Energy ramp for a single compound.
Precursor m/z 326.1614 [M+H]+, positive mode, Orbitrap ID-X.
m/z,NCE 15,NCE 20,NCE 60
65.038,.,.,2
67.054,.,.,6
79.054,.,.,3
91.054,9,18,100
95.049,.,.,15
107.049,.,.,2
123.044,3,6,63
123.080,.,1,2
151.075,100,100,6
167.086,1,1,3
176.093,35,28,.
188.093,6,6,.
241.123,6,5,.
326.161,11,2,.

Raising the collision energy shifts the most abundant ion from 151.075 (C9H11O2+) to 91.054 (C7H7+).
Q: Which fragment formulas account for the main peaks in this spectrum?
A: 176.093 C8H10N5+; 151.075 C9H11O2+; 91.054 C7H7+
Q: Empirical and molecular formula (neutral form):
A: C17H19N5O2
Q: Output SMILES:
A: CCOc1cccc(CNc2nn[nH]n2)c1OCc1ccccc1
